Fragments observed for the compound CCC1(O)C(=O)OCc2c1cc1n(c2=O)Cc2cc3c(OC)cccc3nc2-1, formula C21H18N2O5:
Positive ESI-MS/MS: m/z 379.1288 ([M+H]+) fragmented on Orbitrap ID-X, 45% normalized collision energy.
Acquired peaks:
335.1391|100 "C20H19N2O3+" / 320.1158|28 "C19H16N2O3+" / 279.1128|23 "C17H15N2O2+" / 250.1097|20 "C16H14N2O+" / 307.1446|13 "C19H19N2O2+" / 278.1053|11 "C17H14N2O2+" / 198.0784|10 / 264.0899|6 "C16H12N2O2+" / 235.0861|6 "C15H11N2O+" / 251.1174|5 "C16H15N2O+" / 379.1293|5 "C21H19N2O5+" / 292.1208|5 "C18H16N2O2+" / 333.1232|5 "C20H17N2O3+" / 211.0877|4
